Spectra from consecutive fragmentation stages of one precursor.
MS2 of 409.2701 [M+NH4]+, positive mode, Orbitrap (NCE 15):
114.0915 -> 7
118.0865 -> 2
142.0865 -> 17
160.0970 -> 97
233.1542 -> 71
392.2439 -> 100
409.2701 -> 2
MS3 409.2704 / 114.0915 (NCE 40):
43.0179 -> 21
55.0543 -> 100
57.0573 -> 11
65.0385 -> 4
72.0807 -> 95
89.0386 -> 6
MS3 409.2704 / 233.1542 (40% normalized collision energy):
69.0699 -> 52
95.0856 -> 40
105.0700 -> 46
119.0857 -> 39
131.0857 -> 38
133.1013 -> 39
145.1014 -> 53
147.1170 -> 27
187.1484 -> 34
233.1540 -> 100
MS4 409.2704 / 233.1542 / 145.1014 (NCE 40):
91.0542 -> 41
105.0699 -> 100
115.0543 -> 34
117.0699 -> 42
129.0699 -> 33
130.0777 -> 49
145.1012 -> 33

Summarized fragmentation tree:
C22H37N2O5+, minus C16H25NO4 gives C6H12NO+
C22H37N2O5+, minus C7H16N2O3 gives C15H21O2+, minus C4H8O2 gives C11H13+
Question: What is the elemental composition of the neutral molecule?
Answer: C22H33NO5
Question: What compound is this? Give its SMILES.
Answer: CC(=O)NC(C(=O)OC1CCC(C)(C)C2CC=C3C(=O)OCC3C12C)C(C)C
Question: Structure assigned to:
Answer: Berkedrimane A
Question: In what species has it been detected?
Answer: Penicillium solitum
